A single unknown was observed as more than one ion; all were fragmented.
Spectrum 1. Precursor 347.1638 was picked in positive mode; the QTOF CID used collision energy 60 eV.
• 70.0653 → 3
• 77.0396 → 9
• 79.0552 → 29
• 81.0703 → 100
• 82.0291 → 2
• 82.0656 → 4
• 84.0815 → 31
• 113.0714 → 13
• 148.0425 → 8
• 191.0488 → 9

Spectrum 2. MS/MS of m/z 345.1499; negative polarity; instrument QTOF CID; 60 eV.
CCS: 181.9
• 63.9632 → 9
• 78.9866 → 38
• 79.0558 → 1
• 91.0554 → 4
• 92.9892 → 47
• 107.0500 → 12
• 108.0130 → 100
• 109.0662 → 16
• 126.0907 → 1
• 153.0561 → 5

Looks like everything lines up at 346.1565 from 347.1638 as [M+H]+, 346.1572 from 345.1499 as [M-H]- neutral.
1. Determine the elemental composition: C15H26N2O5S
2. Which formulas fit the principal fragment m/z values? from the [M+H]+ precursor, 148.0425 C5H10NO2S+, 84.0815 C5H10N+, 81.0703 C6H9+, 79.0552 C6H7+, 77.0396 C6H5+
3. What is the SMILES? C1CN(C(=O)C2CCCC(C(=O)O)C2)CCC1N(C)S(C)(=O)=O
